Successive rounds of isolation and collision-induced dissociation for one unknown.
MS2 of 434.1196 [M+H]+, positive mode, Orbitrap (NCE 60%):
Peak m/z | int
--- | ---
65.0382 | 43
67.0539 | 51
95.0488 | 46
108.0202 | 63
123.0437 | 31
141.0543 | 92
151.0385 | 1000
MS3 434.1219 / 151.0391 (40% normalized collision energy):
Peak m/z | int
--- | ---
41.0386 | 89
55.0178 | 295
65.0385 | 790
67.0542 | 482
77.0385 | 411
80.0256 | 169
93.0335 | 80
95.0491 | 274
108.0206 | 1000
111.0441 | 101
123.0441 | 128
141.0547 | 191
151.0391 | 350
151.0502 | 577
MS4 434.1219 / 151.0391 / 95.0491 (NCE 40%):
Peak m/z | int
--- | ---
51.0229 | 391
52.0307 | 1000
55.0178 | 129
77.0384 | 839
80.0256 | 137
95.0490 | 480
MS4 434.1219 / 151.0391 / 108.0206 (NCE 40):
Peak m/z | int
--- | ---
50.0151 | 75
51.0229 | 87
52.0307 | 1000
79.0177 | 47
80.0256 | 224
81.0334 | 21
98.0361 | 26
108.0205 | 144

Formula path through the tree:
C22H19F3NO5+, minus C14H12F3NO2 gives C8H7O3+, minus C2O2 gives C6H7O+
C22H19F3NO5+, minus C14H12F3NO2 gives C8H7O3+, minus C2H3O gives C6H4O2+
Question: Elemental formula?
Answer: C22H18F3NO5
Question: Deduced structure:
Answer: COc1cccc(Oc2ccc(C(F)(F)F)cc2NC(=O)c2ccc(O)c(OC)c2)c1
